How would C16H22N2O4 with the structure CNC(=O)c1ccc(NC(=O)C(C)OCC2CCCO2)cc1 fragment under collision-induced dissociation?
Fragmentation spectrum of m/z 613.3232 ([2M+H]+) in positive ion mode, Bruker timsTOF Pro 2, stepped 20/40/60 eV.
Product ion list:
strong (>30%): 151.088 [C8H11N2O+] 307.166 [C16H23N2O4+]
medium (5-30%): 85.064 [C5H9O+] 129.093 [C7H13O2+] 223.108 [C11H15N2O3+]
weak (<5%): 67.054 [C5H7+] 120.045 [C7H6NO+]
Ion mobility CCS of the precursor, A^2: 244.3
